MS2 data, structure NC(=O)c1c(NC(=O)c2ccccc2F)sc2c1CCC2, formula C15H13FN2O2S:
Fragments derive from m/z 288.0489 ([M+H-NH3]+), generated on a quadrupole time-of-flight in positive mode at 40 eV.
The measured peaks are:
tall, 30-100%: 123.0245. medium, 5-30%: 95.0292. short, 0-5%: 75.0230.
CCS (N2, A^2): 158.2
